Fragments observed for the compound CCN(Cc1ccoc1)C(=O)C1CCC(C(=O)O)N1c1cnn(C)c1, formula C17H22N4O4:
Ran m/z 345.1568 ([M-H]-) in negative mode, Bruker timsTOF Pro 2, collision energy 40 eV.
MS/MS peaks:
**30-100%** 107.049 122.072
**5-30%** 95.061
**0-5%** 106.042 148.052 149.070 192.077 221.142 345.154
